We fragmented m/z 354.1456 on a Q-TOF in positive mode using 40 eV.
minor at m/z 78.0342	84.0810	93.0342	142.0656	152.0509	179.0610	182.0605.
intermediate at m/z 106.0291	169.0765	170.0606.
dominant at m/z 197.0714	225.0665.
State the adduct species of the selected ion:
[M+H]+
exact_mass_neutral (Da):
353.1376
Candidate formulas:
C12H25ClN5O3P (-0.1 ppm), C19H19N3O4 (+2.2 ppm), C17H21F2N3OS (+2.8 ppm), C13H24ClN3O6 (+8.4 ppm), C12H24N3O7P (+8.9 ppm); 64 CHNOPSFCl formulas within 10 ppm
Anyone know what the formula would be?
C19H19N3O4
Which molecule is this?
1-[3-(pyridine-3-amido)benzoyl]piperidine-2-carboxylic acid
Compound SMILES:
O=C(Nc1cccc(C(=O)N2CCCCC2C(=O)O)c1)c1cccnc1
